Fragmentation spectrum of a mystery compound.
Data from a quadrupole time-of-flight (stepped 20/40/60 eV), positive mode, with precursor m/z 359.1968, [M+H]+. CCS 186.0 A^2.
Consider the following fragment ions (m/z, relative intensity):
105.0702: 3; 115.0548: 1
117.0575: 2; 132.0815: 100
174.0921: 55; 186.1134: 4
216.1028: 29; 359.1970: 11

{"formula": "C20H26N2O4", "smiles": "CC(=O)N1CCc2ccccc2C1CC(=O)N1CC(C(=O)O)CC1(C)C"}
